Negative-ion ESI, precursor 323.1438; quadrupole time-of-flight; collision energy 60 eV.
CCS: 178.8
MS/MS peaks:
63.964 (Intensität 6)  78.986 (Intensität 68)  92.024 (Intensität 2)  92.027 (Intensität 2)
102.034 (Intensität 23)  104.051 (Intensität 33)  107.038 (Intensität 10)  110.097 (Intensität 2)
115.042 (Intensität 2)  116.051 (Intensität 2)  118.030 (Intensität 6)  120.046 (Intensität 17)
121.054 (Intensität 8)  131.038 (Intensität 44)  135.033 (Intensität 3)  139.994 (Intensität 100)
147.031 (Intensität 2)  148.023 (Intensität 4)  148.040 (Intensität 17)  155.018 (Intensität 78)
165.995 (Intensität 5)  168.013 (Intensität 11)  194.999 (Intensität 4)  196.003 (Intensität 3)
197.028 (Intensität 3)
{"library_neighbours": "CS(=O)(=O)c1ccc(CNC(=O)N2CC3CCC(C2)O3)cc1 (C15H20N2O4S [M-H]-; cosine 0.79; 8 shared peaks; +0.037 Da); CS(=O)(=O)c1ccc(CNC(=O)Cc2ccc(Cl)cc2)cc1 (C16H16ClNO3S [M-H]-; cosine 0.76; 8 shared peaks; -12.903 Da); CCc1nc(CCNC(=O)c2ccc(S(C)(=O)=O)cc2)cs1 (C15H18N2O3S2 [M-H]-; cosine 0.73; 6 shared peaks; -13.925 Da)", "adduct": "[M-H]-", "neutral_mass": "324.1508", "formula": "C16H24N2O3S", "fragments": "168.013 C7H6NO2S-; 155.018 C7H7O2S-; 139.994 C6H4O2S-; 131.038 C8H5NO-; 107.038 C6H5NO-; 104.051 C7H6N-; 102.034 C7H4N-; 78.986 CH3O2S-", "smiles": "CC1CCCN(C(=O)CNc2ccc(S(C)(=O)=O)cc2)CC1", "name": "2-[(4-methanesulfonylphenyl)amino]-1-(4-methylazepan-1-yl)ethan-1-one"}
